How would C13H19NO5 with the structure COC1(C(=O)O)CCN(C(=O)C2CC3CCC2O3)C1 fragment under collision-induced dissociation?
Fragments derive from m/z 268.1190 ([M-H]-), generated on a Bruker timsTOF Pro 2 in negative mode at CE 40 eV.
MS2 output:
>30%	140.072 [C7H10NO2-], 96.046 [C5H6NO-], 122.062 [C7H8NO-]
5-30%	180.105 [C10H14NO2-], 168.102 [C9H14NO2-], 192.102 [C11H14NO2-], 84.046 [C4H6NO-], 120.048 [C7H6NO-], 148.078 [C9H10NO-], 224.131 [C12H18NO3-], 206.116, 180.100
<5%	268.116, 95.049 [C6H7O-]
CCS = 164.8
